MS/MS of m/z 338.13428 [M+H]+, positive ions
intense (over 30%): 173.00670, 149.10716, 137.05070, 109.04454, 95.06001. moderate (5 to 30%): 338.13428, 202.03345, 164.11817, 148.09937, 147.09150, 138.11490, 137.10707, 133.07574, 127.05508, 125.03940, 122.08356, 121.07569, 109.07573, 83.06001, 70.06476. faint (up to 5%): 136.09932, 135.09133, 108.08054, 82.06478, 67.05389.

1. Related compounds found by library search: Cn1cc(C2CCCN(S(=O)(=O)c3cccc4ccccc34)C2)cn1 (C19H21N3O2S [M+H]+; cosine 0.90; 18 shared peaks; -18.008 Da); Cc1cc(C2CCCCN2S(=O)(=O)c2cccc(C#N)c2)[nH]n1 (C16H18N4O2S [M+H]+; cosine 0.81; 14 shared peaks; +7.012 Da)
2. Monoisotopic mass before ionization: 337.1260
3. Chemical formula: C16H20FN3O2S
4. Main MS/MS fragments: 173.00670 C7H6FO2S+, 149.10716 C9H13N2+, 95.06001 C5H7N2+
5. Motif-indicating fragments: 109.04454 = fluorobenzyl
6. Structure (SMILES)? Cc1cc(F)ccc1S(=O)(=O)N1CCCC(c2cnn(C)c2)C1
7. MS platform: Orbitrap ID-X
8. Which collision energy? 45% (normalized)
